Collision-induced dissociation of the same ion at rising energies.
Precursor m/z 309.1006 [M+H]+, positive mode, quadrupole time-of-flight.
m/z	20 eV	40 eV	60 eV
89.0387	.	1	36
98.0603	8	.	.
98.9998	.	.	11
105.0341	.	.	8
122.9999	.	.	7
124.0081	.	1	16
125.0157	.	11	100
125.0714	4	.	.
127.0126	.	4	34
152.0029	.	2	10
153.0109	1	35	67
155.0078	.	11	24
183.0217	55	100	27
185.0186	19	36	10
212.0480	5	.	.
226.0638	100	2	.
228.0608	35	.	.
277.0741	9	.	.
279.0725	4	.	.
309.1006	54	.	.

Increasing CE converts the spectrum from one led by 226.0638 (C11H13ClNO2+) to one led by 125.0157 (C7H6Cl+).
Q: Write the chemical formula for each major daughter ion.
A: 226.0638 C11H13ClNO2+, 183.0217 C9H8ClO2+, 153.0109 C8H6ClO+, 152.0029 C8H5ClO+, 125.0157 C7H6Cl+, 124.0081 C7H5Cl+, 89.0387 C7H5+
Q: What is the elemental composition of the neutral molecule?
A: C15H17ClN2O3
Q: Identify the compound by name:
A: methyl 4-chloro-3-({methyl[(5-methyl-1,2-oxazol-3-yl)methyl]amino}methyl)benzoate
Q: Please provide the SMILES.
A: COC(=O)c1ccc(Cl)c(CN(C)Cc2cc(C)on2)c1
